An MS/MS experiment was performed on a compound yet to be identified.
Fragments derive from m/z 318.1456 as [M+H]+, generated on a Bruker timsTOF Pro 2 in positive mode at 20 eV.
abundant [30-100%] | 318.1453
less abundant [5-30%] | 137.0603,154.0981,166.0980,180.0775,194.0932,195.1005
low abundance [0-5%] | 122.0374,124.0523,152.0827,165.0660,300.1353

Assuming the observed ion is [M+H]+, M is 318.1456 - 1.0073 = 317.1383 Da.
Mass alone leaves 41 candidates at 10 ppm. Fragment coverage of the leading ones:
C9H19N9O2S +0.3 ppm, 100%
C13H20FN3O5 -1.2 ppm, 100%
C16H19N3O4 +2.4 ppm, 100%
Coverage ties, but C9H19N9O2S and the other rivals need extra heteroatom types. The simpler C16H19N3O4 is right (+2.4 ppm; RDBE 9).
Explained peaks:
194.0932 C9H12N3O2+, loss of C7H8O2
180.0775 C8H10N3O2+, loss of C8H10O2
166.0980 C8H12N3O+, loss of C8H8O3
154.0981 C7H12N3O+, loss of C9H8O3
137.0603 C8H9O2+, loss of C8H11N3O2
The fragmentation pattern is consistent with C1(c2nc(C)no2)CCN(C(=O)COc2ccccc2OC)C1, formula C16H19N3O4.
